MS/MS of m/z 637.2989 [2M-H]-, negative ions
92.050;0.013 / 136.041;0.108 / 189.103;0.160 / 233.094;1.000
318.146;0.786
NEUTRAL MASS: 319.1532
FORMULA: C16H21N3O4
SMILES: CC(C)NC(=O)N1CCCC1C(=O)Nc1cccc(C(=O)O)c1
INSTRUMENT: Bruker timsTOF Pro 2
COLLISION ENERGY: stepped 20/40/60 eV
CCS: 249.9
